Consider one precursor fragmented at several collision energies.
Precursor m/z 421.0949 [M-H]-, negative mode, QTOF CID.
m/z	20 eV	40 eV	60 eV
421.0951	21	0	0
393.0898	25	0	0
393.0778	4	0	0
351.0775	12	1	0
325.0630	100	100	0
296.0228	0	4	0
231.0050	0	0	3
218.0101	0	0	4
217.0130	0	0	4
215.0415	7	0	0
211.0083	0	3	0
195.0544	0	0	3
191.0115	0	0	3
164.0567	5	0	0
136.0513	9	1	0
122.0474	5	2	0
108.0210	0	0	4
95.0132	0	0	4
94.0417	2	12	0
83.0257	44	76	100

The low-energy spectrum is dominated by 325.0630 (C14H15Cl2N4O-), the high-energy spectrum by 83.0257 (C3H3N2O-).
{"fragments": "351.0775 C17H12ClN6O-, 325.0630 C14H15Cl2N4O-, 94.0417 C4H4N3-, 83.0257 C3H3N2O-", "formula": "C18H20Cl2N6O2", "smiles": "CCC(CC)(NC(=O)c1cn(Cc2noc(C)n2)nn1)c1ccc(Cl)c(Cl)c1"}
